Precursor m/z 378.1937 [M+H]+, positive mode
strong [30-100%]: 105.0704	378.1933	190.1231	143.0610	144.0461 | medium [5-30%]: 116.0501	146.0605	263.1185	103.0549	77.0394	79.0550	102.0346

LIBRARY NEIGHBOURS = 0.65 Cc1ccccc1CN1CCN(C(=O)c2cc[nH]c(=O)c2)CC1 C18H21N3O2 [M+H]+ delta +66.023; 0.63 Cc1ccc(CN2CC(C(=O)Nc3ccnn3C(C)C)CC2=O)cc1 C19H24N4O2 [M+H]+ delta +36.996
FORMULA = C21H23N5O2
DIAGNOSTIC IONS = 77.0394 = phenyl
SMILES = O=C(NCc1ccccc1CN1CCOCC1)c1ccccc1-n1ccnn1
NAME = N-({2-[(morpholin-4-yl)methyl]phenyl}methyl)-2-(1H-1,2,3-triazol-1-yl)benzamide
INSTRUMENT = Bruker timsTOF Pro 2
COLLISION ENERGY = stepped 20/40/60 eV
CCS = 179.8
